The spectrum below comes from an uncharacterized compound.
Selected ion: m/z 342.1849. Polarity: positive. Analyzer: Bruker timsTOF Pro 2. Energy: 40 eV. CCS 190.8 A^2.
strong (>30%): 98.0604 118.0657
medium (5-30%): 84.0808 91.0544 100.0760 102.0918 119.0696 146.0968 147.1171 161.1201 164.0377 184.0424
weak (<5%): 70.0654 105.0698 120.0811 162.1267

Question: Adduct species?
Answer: [M+H]+
Question: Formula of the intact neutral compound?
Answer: C16H27N3O3S
Question: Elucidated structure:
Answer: CC(C)c1ccc(C(N)CNS(=O)(=O)N2CCOC(C)C2)cc1
